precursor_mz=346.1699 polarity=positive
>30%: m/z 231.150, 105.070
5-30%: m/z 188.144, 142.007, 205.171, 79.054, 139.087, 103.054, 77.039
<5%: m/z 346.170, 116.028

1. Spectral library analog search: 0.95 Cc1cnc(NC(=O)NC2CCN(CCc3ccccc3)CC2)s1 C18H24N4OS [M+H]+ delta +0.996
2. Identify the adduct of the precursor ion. [M+H]+
3. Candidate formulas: C17H23N5OS (+0.8 ppm), C19H24ClN3O (+5.3 ppm), C11H25F2N5O3S (-5.8 ppm), C21H25ClFN (-9.7 ppm); 46 CHNOPSFCl formulas within 10 ppm
4. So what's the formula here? C17H23N5OS
5. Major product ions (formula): 231.150 C14H19N2O+; 205.171 C13H21N2+; 188.144 C13H18N+; 142.007 C4H4N3OS+; 105.070 C8H9+
6. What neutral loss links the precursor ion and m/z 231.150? C3H5N3S
7. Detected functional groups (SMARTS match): tertiary amine; urea; benzene ring; piperidine
8. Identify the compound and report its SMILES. Cc1nnc(NC(=O)NC2CCN(CCc3ccccc3)CC2)s1
9. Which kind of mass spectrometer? Bruker timsTOF Pro 2
10. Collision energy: stepped 20/40/60 eV
11. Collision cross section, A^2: 179.9
